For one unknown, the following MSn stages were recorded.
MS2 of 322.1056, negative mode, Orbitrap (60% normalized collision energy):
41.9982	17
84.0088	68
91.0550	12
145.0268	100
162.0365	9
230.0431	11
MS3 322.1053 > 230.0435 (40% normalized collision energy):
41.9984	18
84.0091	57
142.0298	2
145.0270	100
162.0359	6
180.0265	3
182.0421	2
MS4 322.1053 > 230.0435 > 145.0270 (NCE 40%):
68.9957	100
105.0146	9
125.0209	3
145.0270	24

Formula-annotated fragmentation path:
C17H15F3NO2- -(C7H8)-> C10H7F3NO2- -(C3H3NO2)-> C7H4F3-
1. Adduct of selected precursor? [M-H]-
2. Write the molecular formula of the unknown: C17H16F3NO2
3. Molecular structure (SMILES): O=C(NCC(O)Cc1ccccc1)c1cccc(C(F)(F)F)c1
